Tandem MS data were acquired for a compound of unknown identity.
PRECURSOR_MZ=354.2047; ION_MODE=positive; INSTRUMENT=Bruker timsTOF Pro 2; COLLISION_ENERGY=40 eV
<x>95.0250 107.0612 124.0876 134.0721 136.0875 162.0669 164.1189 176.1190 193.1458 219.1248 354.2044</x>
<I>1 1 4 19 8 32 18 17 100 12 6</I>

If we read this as [M+H]+, the neutral should be 354.2047 - 1.0073 = 353.1974 Da.
Formula: C18H23N7O, +2.9 ppm, RDBE 11 (one of 35 candidates at 10 ppm).
Fragment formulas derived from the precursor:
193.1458 C10H17N4+, loss of C8H7N3O
176.1190 C10H14N3+, loss of C8H10N4O
164.1189 C9H14N3+, loss of C9H10N4O
162.0669 C8H8N3O+, loss of C10H16N4
134.0721 C7H8N3+, loss of C11H16N4O
Here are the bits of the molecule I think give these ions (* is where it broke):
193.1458 *N1CCCC(c2nnc3n2CCC3)C1
176.1190 *CCCC(C*)c1nnc2n1CCC2
162.0669 *C(=O)c1cnc(C2CC2)nc1N
134.0721 *c1cnc(C2CC2)nc1N
In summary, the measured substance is Nc1nc(C2CC2)ncc1C(=O)N1CCCC(c2nnc3n2CCC3)C1, of composition C18H23N7O.
